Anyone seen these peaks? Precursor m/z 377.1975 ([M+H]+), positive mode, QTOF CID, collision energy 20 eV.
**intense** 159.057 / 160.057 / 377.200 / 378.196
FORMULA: C22H24N4O2
SMILES: Cc1ccc(CC(=O)N2CCN(C(=O)c3ccc4c(c3)ncn4C)CC2)cc1
